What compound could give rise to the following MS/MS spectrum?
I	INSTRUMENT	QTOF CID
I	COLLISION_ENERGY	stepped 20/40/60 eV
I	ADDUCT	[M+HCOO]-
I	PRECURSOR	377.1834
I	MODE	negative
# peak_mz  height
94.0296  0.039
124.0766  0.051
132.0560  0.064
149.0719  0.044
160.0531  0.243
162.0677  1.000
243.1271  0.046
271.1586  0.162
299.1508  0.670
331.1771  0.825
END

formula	C17H24N4O3
groups	methoxy, urea, pyridine
smiles	CCc1noc(CC)c1CNC(=O)NCc1ccc(C)nc1OC
